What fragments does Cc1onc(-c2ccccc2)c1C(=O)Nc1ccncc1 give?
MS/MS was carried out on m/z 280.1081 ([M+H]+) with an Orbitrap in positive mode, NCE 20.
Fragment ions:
```text
- 280.1080 <100> C16H14N3O2+
- 186.0547 <17> C11H8NO2+
- 160.0753 <13> C10H10NO+
- 144.0440 <45> C9H6NO+
- 121.0392 <11> C6H5N2O+
- 96.0440 <30>
- 95.0600 <17> C5H7N2+
- 94.0647 <7>
```
